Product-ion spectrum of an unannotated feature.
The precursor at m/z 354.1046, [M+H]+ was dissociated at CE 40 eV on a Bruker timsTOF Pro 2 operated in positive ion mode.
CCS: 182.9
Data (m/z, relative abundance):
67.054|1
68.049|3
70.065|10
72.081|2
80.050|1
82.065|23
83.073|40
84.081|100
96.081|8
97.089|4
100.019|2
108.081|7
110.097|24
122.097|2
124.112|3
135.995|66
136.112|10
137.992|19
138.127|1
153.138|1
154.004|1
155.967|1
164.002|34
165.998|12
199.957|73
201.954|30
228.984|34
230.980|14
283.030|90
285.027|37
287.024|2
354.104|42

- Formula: C16H20ClN3O2S
- Assigned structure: N#Cc1ccc(S(=O)(=O)N2CCCC2CN2CCCC2)cc1Cl
